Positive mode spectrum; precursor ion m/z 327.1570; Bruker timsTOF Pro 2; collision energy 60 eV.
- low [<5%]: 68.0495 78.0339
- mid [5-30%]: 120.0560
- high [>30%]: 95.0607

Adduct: [M+H]+
Candidate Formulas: C13H19FN6O3 (-1.7 ppm), C16H18N6O2 (+1.8 ppm), C15H23ClN4O2 (-3.8 ppm); 47 CHNOPSFCl formulas within 10 ppm
Formula: C16H18N6O2
Fragments: 120.0560 C6H6N3+; 95.0607 C5H7N2+; 78.0339 C5H4N+
Smiles: CN(Cc1cnn(C)c1)C(=O)CCc1nc(-c2ccccn2)no1
Name: N-methyl-N-[(1-methyl-1H-pyrazol-4-yl)methyl]-3-[3-(pyridin-2-yl)-1,2,4-oxadiazol-5-yl]propanamide
